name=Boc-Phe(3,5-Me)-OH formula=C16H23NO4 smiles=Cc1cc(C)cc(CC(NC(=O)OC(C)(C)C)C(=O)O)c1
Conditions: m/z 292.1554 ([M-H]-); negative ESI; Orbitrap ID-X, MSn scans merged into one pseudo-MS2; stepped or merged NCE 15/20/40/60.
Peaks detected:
S >30% | 41.998 [CNO-]	119.087 [C9H11-]	175.076 [C11H11O2-]	218.082 [C12H12NO3-]
M 5-30% | 131.087 [C10H11-]
